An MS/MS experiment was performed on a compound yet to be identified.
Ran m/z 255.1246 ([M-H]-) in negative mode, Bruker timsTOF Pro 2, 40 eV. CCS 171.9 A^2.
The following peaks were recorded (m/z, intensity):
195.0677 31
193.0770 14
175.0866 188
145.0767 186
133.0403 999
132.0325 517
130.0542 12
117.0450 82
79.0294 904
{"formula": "C14H16N4O", "smiles": "CCCNc1ccccc1NC(=O)c1ccnnc1"}
